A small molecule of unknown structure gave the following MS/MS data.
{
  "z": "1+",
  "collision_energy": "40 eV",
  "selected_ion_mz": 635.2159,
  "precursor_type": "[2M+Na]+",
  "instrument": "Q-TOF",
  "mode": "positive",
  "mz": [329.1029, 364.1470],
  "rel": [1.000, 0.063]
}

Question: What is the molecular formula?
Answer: C16H19ClN2O2
Question: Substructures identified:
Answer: amide, benzene ring, pyrrolidine, aryl chloride
Question: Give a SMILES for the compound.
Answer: CC(=O)N1CCC(C)(C(=O)N2CCc3c(Cl)cccc32)C1
